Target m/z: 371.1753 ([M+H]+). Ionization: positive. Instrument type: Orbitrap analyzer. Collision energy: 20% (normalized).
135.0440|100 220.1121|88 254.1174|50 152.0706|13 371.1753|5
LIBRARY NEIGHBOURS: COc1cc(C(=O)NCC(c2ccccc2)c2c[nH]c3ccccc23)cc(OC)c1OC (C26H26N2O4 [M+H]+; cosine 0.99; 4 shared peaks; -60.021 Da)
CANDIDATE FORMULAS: C24H22N2O2 (-0.3 ppm), C16H24ClFN6O (-1.1 ppm), C11H27ClN8O2S (+3.8 ppm); 37 CHNOPSFCl formulas within 5 ppm
FORMULA: C24H22N2O2
FRAGMENTS: 254.1174 C16H16NO2+; 220.1121 C16H14N+; 152.0706 C8H10NO2+; 135.0440 C8H7O2+
GROUPS: amide; methoxy; benzene ring; indole
SMILES: COc1ccccc1C(=O)NCC(c1ccccc1)c1c[nH]c2ccccc12
